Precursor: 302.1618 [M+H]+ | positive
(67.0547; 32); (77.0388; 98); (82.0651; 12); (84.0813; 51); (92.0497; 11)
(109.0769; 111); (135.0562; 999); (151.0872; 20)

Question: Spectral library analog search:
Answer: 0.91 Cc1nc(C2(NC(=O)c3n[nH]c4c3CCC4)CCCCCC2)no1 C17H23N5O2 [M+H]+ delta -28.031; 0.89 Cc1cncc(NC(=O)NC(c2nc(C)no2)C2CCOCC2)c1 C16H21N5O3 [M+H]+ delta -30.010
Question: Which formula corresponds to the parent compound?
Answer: C15H19N5O2
Question: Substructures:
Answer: amide, pyrazole
Question: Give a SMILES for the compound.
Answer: Cc1nc(C2(NC(=O)c3cc(C4CC4)[nH]n3)CCCC2)no1
Question: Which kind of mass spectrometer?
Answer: Bruker timsTOF Pro 2
Question: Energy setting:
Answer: 40 eV
Question: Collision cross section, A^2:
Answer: 172.3
